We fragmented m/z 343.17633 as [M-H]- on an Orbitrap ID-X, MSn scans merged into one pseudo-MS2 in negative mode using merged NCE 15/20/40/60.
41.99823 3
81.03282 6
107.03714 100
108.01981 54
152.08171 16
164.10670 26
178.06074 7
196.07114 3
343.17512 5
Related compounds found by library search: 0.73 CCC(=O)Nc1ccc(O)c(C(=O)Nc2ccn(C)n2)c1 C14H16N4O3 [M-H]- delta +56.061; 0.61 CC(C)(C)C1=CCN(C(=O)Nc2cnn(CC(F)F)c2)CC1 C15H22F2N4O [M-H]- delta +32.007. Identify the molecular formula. C18H24N4O3. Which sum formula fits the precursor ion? C18H23N4O3-. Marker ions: 41.99823 = cyanate. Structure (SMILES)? CCCCOc1ccc(NC(=O)Nc2cnn(C3CCOC3)c2)cc1.
